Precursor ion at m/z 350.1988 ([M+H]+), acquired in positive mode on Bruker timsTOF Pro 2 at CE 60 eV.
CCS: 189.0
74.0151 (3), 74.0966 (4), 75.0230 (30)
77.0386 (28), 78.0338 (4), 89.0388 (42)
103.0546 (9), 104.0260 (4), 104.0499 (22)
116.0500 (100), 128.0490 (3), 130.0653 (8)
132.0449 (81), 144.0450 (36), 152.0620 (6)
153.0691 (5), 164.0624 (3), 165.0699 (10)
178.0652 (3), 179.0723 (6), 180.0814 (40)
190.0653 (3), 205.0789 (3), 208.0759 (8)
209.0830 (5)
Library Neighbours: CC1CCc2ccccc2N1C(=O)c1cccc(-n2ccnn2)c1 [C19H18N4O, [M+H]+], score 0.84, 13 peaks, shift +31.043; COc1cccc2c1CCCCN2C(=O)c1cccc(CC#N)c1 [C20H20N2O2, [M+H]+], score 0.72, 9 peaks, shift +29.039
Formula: C20H23N5O
Fragments: 132.0449 C8H6NO+, 116.0500 C8H6N+, 89.0388 C7H5+
Smiles: CCN(CC)Cc1ccccc1NC(=O)c1cccc(-n2ccnn2)c1
